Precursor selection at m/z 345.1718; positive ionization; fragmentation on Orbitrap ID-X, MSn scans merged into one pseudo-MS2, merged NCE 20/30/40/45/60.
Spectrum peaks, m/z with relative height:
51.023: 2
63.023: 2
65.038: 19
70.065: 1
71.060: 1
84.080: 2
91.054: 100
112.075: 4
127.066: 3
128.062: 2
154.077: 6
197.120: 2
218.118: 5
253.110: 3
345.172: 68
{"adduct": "[M+H]+", "formula": "C18H21FN4O2", "groups": "amide; benzene ring; piperazine; pyrimidine; aryl fluoride", "smiles": "Cc1ncnc(N2CCN(C(=O)COCc3ccccc3)CC2)c1F", "name": "2-(benzyloxy)-1-[4-(5-fluoro-6-methylpyrimidin-4-yl)piperazin-1-yl]ethan-1-one"}
